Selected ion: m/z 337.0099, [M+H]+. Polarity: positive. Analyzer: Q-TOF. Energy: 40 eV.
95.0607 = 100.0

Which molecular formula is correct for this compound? C13H10BrFN4O. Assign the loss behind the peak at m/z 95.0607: C8H4BrFN2O. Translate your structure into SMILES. Cn1cc(Cn2cnc3c(F)cc(Br)cc3c2=O)cn1.
